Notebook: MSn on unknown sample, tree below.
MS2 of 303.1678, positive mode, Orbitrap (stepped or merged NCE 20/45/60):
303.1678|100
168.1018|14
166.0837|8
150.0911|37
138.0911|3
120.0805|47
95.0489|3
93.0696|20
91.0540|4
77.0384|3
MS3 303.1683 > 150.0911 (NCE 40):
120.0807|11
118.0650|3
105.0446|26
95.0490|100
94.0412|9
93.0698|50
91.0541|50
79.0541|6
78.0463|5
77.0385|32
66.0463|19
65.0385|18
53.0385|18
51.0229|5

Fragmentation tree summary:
C15H22F3N2O+ -(C6H10F3N)-> C9H12NO+
{"adduct": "[M+H]+", "formula": "C15H21F3N2O", "smiles": "COc1c(C)cnc(CN2CCC(C(F)(F)F)CC2)c1C"}
